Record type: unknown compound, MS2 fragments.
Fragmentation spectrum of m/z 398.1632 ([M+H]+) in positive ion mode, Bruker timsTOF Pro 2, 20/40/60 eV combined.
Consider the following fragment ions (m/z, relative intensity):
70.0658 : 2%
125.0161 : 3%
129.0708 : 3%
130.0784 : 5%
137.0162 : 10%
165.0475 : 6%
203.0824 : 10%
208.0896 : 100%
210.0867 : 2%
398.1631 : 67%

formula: C22H24ClN3O2
smiles: CCn1c(CN2CCC(c3ccc(Cl)cc3)CC2)nc2cc(C(=O)O)ccc21
